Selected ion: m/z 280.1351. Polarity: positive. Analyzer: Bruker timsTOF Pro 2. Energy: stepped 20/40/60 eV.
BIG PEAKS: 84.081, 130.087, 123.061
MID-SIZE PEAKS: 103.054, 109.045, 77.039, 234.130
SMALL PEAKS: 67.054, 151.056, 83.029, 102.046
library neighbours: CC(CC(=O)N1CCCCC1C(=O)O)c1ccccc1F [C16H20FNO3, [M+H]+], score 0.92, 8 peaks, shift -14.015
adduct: [M+H]+
neutral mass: 279.1271
formula: C15H18FNO3
fragments: 234.130 C14H17FNO+, 130.087 C6H12NO2+, 123.061 C8H8F+, 109.045 C7H6F+, 103.054 C8H7+, 84.081 C5H10N+, 77.039 C6H5+, 67.054 C5H7+
diagnostic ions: 109.045 = fluorobenzyl; 77.039 = phenyl
groups: carboxylic acid; amide; benzene ring; aryl fluoride
smiles: C(CC(=O)NC1(C(=O)O)CCCC1)c1ccccc1F
